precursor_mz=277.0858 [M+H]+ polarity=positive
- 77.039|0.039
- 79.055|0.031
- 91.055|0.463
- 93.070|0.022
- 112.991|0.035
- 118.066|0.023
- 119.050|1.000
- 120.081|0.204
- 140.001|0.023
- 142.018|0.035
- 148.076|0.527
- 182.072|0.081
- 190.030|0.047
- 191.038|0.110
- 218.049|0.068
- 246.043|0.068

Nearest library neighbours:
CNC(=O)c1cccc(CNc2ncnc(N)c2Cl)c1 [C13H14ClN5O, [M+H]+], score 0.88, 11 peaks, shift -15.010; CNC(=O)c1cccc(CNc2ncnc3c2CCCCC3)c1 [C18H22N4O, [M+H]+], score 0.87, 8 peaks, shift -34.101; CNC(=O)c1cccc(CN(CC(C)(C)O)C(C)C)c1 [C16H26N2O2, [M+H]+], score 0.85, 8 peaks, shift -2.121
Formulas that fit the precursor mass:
C10H16N2O5S (+1.9 ppm), C13H13ClN4O (+2.7 ppm), C6H15F2N4O4P (-5.0 ppm), C7H15ClF2N4O3 (-5.6 ppm), C9H19Cl2FN2O2 (-8.1 ppm); 43 CHNOPSFCl formulas within 10 ppm
Formula:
C13H13ClN4O
Precursor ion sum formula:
C13H14ClN4O+
Are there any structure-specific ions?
91.055 = benzyl/tropylium; 77.039 = phenyl
Proposed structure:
CNC(=O)c1cccc(CNc2ncncc2Cl)c1
Instrument:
Bruker timsTOF Pro 2
Collision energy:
40 eV
CCS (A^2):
167.0
